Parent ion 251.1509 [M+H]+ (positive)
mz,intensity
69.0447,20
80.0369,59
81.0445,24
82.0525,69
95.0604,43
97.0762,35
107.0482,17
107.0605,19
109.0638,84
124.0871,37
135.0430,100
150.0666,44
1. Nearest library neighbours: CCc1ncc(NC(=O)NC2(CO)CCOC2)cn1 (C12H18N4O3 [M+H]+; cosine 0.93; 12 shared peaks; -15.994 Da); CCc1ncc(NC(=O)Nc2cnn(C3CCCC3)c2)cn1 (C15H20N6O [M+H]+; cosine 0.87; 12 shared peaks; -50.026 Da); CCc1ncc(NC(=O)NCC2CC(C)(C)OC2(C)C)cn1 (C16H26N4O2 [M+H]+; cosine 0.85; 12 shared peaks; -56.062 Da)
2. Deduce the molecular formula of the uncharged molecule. C12H18N4O2
3. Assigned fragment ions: 150.0666 C7H8N3O+, 82.0525 C4H6N2+, 80.0369 C4H4N2+
4. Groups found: alcohol; urea; pyrimidine
5. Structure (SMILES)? CCc1ncc(NC(=O)NC2(CO)CCC2)cn1
6. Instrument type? Bruker timsTOF Pro 2
7. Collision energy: 60 eV
8. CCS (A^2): 160.6
